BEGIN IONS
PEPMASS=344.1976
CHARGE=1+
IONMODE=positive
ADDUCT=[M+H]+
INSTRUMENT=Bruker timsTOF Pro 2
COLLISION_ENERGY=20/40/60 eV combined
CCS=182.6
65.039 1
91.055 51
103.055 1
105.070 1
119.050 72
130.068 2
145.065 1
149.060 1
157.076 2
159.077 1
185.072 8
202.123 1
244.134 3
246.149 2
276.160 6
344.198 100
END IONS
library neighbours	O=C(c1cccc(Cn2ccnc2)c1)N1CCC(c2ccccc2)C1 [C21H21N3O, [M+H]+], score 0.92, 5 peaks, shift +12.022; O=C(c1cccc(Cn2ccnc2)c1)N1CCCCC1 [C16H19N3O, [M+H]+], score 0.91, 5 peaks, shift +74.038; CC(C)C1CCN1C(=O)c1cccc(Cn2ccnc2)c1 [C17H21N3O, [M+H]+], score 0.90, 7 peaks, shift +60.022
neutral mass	343.1896
formula	C19H25N3O3
fragments	276.160 C16H22NO3+, 185.072 C11H9N2O+, 119.050 C8H7O+, 91.055 C7H7+
smiles	COCC1CN(C(=O)c2cccc(Cn3ccnc3)c2)CC(C)(C)O1
name	4-{3-[(1H-imidazol-1-yl)methyl]benzoyl}-6-(methoxymethyl)-2,2-dimethylmorpholine
